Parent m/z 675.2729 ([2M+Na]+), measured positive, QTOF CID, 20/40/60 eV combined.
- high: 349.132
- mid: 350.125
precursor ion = C38H38F2N4NaO4+
fragments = 349.132 C19H19FN2NaO2+
formula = C19H19FN2O2
rdbe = 11
groups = amide, benzene ring, aryl fluoride
smiles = c1ccccc1CC(C(=O)Nc1ccc(F)c(C(N)=O)c1)C1CC1
